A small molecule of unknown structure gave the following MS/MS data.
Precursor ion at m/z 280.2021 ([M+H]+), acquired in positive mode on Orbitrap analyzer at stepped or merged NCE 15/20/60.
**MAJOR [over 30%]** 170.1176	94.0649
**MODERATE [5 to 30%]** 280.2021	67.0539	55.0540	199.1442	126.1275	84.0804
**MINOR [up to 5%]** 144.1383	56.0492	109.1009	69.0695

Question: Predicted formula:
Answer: C15H25N3O2
Question: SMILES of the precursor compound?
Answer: CCC1(CO)CCN(C(=O)NCc2cccn2C)CC1
